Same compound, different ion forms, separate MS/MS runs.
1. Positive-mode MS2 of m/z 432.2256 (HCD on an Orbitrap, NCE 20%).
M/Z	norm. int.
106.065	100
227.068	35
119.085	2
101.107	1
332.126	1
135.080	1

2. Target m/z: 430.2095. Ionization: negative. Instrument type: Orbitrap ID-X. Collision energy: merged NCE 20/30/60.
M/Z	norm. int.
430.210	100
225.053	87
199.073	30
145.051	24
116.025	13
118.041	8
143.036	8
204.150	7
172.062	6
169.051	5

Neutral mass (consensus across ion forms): 431.2183 from 432.2256 as [M+H]+, 431.2168 from 430.2095 as [M-H]-
What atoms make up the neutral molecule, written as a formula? C22H25N9O
Write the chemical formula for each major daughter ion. from the [M+H]+ precursor, 227.068 C10H7N6O+, 106.065 C7H8N+
SMILES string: CN1CCN(Cc2ccc(NC(=O)c3[nH]ncc3Nc3ncnc4[nH]ccc34)cc2)CC1
